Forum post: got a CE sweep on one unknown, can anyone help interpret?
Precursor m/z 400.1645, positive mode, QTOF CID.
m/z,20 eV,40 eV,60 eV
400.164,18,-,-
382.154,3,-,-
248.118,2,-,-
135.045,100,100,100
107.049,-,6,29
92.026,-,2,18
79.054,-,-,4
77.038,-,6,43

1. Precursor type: [M+H]+
2. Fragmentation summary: 135.045 C8H7O2+; 107.049 C7H7O+; 77.038 C6H5+
3. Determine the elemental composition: C24H21N3O3
4. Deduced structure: COc1cccc(C(=O)Nc2ccc(C)cc2-c2nc3ccc(C)cc3nc2O)c1
